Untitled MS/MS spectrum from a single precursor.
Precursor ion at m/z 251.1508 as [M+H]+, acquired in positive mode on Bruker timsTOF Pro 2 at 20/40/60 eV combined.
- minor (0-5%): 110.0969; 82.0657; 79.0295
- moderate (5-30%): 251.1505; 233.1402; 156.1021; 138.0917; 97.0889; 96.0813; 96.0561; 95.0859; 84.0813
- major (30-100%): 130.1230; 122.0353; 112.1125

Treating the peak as [M+H]+ leaves a neutral of 251.1508 - 1.0073 = 250.1435 Da.
Searched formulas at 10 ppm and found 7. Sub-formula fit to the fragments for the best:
C12H18N4O2 +2.2 ppm, 100%
C9H19FN4O3 -2.4 ppm, 72%
C10H23N2O3P -4.4 ppm, 68%
C7H19ClN8 +5.6 ppm, 66%
Top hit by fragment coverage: C12H18N4O2 [+2.2 ppm, RDBE 6]
Assign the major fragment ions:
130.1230 C7H16NO+, loss of C5H3N3O
122.0353 C5H4N3O+, loss of C7H15NO
112.1125 C7H14N+, loss of C5H5N3O2
97.0889 C6H11N+, loss of C6H8N3O2
96.0813 C6H10N+, loss of C6H9N3O2
96.0561 C4H6N3+, loss of C8H13NO2
84.0813 C5H10N+, loss of C7H9N3O2
Parts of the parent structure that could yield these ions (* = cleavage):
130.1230 *N1CCCC1C(C)(C)O
122.0353 *C(=O)Nc1cccnn1
112.1125 *N1CCCC1C(*)(C)C
96.0561 *Nc1cccnn1
With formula C12H18N4O2, the structure that explains the spectrum is CC(C)(O)C1CCCN1C(=O)Nc1cccnn1.
